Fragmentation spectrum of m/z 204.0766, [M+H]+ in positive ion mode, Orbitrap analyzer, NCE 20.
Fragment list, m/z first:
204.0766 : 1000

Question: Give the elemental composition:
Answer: C10H9N3O2
